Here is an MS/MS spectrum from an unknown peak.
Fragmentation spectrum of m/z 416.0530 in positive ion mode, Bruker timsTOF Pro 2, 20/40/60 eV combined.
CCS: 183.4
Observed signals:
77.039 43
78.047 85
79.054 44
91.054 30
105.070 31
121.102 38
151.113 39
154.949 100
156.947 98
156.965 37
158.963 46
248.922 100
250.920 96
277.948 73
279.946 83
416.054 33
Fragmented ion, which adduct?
[M+H]+
The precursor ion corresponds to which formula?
C17H23BrNO4S+
Main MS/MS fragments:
277.948 C8H9BrNO3S+; 248.922 C7H6BrO3S+; 154.949 C6H4Br+; 151.113 C10H15O+; 121.102 C9H13+; 79.054 C6H7+; 78.047 C6H6+; 77.039 C6H5+
Formula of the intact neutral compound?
C17H22BrNO4S
Does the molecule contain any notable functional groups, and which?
methoxy; sulfonamide; benzene ring; aryl bromide
Propose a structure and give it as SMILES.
COc1ccc(Br)cc1S(=O)(=O)N1CC2(CCOCC2)C1C1CC1
